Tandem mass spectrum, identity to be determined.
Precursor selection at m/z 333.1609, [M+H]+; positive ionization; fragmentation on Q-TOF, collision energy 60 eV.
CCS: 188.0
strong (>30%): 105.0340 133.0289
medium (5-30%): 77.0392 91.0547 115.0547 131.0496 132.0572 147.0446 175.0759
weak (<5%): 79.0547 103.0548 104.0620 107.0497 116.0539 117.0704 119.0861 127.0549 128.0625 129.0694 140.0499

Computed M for [M+H]+: 333.1609 - 1.0073 = 332.1536
Mass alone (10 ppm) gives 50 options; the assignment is C21H20N2O2, error +3.4 ppm, RDBE 13.
Peak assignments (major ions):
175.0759 C11H11O2+, loss of C10H10N2
133.0289 C8H5O2+, loss of C13H16N2
132.0572 C9H8O+, loss of C12H13N2O
131.0496 C9H7O+, loss of C12H14N2O
117.0704 C9H9+, loss of C12H12N2O2
115.0547 C9H7+, loss of C12H14N2O2
105.0340 C7H5O+, loss of C14H16N2O; benzoyl
91.0547 C7H7+, loss of C14H14N2O2
77.0392 C6H5+, loss of C15H16N2O2; phenyl
Output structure CC1(C)COc2c(C(=O)NC3(c4cccc(C#N)c4)CC3)cccc21, formula C21H20N2O2.
